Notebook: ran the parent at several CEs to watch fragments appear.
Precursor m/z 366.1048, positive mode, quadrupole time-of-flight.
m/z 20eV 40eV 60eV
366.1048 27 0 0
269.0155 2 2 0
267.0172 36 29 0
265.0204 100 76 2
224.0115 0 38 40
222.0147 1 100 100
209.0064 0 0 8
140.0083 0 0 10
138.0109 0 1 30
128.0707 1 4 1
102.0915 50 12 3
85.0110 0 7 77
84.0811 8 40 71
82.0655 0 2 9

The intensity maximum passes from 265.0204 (C12H10ClN2OS+) at low energy to 222.0147 (C11H9ClNS+) at high energy.
Adduct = [M+H]+
Formula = C17H20ClN3O2S
Smiles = CC1(O)CCN(C(=O)NCCc2csc(-c3ccc(Cl)cc3)n2)C1
Name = N-{2-[2-(4-chlorophenyl)-1,3-thiazol-4-yl]ethyl}-3-hydroxy-3-methylpyrrolidine-1-carboxamide
